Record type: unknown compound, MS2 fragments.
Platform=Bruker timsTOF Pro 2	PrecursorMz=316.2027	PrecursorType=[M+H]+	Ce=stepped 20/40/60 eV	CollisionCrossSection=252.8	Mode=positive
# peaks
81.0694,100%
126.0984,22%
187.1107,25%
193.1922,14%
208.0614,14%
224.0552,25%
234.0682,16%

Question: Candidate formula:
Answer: C18H25N3O2
Question: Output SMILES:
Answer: Cc1c(C(NCCN2CCNC2=O)C(C)C)oc2ccccc12
